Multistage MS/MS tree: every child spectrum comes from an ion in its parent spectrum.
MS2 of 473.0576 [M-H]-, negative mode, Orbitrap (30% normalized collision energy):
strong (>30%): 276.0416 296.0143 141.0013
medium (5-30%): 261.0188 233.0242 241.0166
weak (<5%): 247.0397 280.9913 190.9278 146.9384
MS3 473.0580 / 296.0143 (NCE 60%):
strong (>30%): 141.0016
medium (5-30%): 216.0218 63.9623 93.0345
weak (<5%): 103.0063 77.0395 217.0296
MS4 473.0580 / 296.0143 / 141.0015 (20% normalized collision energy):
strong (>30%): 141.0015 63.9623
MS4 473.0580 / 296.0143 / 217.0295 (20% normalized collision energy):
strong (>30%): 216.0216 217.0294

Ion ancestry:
C22H18ClN2O6S-, minus C9H7NO3 gives C13H11ClNO3S-, minus C7H6ClNO gives C6H5O2S-
1. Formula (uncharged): C22H19ClN2O6S
2. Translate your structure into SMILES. N(CC(=O)Nc1ccc2c(c1)OCO2)(c1cc(Cl)ccc1OC)S(=O)(=O)c1ccccc1
